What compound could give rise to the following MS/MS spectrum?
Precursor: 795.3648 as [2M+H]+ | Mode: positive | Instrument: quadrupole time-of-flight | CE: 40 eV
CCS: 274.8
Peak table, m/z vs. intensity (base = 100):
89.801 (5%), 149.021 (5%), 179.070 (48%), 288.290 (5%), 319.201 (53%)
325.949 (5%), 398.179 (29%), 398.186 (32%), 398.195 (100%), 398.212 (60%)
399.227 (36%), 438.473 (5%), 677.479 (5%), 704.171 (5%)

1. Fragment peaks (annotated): 398.186 C17H28N5O4S+
2. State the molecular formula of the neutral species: C17H27N5O4S
3. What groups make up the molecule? amide; lactam; sulfonamide; pyrazole
4. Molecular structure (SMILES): Cn1nccc1N1CCCC(N(CC(=O)NCC2CCC2)S(C)(=O)=O)C1=O
